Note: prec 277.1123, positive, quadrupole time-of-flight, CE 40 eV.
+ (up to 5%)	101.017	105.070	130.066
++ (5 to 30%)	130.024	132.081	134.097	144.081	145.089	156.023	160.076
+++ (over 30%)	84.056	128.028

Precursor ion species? [M+H]+
Exact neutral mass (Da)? 276.1045
Parent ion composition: C13H17N4OS+
Formula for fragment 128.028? C4H6N3S+
Provide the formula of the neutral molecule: C13H16N4OS
Unsaturation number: 8
Which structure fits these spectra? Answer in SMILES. Cc1cccc(NC(=O)CSc2ncnn2C)c1C
